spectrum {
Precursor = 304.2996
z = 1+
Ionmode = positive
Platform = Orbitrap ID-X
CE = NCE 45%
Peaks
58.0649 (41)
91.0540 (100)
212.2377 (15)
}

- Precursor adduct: [M]+
- Looking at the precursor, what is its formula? C21H38N+
- Major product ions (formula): 212.2377 C14H30N+; 91.0540 C7H7+; 58.0649 C3H8N+
- Which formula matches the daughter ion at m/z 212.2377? C14H30N+
- List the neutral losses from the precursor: C7H8 (toluene) to 212.2377
- Which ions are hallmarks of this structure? 91.0540 = benzyl/tropylium, 58.0649 = dimethyliminium
- So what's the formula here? C21H38N+
- Ontology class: Benzenoids > Benzene and substituted derivatives > Phenylmethylamines
- Predicted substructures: quaternary ammonium; benzene ring; long alkyl chain
- Please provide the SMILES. C(CCCCCCC)CCCC[N+](C)(C)Cc1ccccc1
- What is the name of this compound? Benzododecinium
